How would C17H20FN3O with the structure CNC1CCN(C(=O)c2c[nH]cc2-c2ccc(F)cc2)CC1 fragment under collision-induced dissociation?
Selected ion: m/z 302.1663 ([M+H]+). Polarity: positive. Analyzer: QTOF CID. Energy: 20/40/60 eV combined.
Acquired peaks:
188.0514   100 "C11H7FNO+", 115.1233   58 "C6H15N2+", 133.0454   46, 160.0564   28 "C10H7FN+", 84.0814   26 "C5H10N+",
302.1667   16 "C17H21FN3O+", 140.0500   3 "C10H6N+"
